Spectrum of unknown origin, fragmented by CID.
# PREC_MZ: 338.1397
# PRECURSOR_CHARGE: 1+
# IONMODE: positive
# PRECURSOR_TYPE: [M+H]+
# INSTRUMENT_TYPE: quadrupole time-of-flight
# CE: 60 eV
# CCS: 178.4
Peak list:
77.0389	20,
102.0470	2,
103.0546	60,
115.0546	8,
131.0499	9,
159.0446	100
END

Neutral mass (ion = [M+H]+): 338.1397 - 1.0073 = 337.1324 Da.
Candidate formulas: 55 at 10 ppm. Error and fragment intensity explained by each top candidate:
C17H20FNO5 -0.4 ppm, 100%
C13H19N7O2S +1.0 ppm, 100%
C20H19NO4 +3.0 ppm, 100%
Fragment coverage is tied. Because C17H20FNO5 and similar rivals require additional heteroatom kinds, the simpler C20H19NO4 is chosen (+3.0 ppm; RDBE 12).
Annotated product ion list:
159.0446 C10H7O2+, loss of C10H13NO2
131.0499 C9H7O+, loss of C11H13NO3
115.0546 C9H7+, loss of C11H13NO4
103.0546 C8H7+, loss of C12H13NO4
77.0389 C6H5+, loss of C14H15NO4; phenyl
Fragmentation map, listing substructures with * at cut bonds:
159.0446 *C(=O)c1oc2ccccc2c1C
131.0499 *c1oc2ccccc2c1C
115.0546 *CC(*)(C)c1ccccc1
103.0546 *C(*)(C)c1ccccc1
We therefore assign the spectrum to Cc1c(C(=O)NCC(C)(C(=O)O)c2ccccc2)oc2ccccc12, a compound of formula C20H19NO4.
